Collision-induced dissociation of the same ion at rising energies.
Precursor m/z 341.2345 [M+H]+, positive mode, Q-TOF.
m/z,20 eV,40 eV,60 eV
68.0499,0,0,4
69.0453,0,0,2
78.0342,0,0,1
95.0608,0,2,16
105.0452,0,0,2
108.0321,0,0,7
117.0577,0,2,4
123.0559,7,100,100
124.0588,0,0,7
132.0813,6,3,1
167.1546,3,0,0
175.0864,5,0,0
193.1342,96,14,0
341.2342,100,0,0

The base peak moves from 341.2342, C20H29N4O+, at the lowest energy to 123.0559, C6H7N2O+, at the highest.
Question: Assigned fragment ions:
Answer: 193.1342 C11H17N2O+, 123.0559 C6H7N2O+, 95.0608 C5H7N2+
Question: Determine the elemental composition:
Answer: C20H28N4O
Question: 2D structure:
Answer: CCc1c(C(=O)NCC2(c3ccccn3)CC2)cnn1C(CC)CC
